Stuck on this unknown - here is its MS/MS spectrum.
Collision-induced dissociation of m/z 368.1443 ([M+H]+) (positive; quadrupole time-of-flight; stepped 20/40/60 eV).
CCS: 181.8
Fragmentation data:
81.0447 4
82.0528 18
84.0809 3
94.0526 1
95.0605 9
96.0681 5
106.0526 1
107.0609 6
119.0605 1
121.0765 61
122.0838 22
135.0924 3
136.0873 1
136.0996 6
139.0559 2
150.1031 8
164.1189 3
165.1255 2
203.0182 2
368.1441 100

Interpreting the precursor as [M+H]+ gives M = 368.1443 - 1.0073, i.e. 367.1370 Da.
Accurate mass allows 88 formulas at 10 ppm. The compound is C17H22FN3O3S (+1.2 ppm, 8 rings plus double bonds).
Product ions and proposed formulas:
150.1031 C8H12N3+, loss of C9H11FO3S
136.0996 C8H12N2+, loss of C9H11FNO3S
122.0838 C7H10N2+, loss of C10H13FNO3S
121.0765 C7H9N2+, loss of C10H14FNO3S
107.0609 C6H7N2+, loss of C11H16FNO3S
95.0605 C5H7N2+, loss of C12H16FNO3S
82.0528 C4H6N2+, loss of C13H17FNO3S
So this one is 3-fluoro-N-({5H,6H,7H,8H-imidazo[1,2-a]pyridin-6-yl}methyl)-4-methoxy-N,2-dimethylbenzene-1-sulfonamide, C17H22FN3O3S, with SMILES COc1ccc(S(=O)(=O)N(C)CC2CCc3nccn3C2)c(C)c1F.
